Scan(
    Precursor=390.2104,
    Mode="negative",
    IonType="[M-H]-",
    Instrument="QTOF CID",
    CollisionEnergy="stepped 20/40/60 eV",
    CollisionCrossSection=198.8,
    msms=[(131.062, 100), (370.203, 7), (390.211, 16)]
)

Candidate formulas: C22H33NO3S (-1.1 ppm), C20H27F2N5O (-1.8 ppm), C22H31ClFN3 (-3.5 ppm), C20H32F3NOS (+5.1 ppm), C15H27F2N7O3 (+8.5 ppm); 48 CHNOPSFCl formulas within 10 ppm. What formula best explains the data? C20H27F2N5O. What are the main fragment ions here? 370.203 C20H25FN5O-, 131.062 C8H7N2-. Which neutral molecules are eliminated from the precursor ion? FH (hydrogen fluoride) to 370.203. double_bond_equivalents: 9. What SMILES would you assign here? Cc1nc2ccccc2n1C1CCN(C(=O)NC2CCN(CC(F)F)C2)CC1.
